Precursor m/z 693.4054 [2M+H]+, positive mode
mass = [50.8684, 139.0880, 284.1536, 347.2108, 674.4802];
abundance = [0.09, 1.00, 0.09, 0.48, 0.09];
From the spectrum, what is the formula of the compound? C18H26N4O3. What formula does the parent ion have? C36H53N8O6+. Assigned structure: COc1c(CN2CC(OC)CC2COc2cccnc2)c(C)nn1C. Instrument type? Bruker timsTOF Pro 2. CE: 20 eV. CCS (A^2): 260.0.
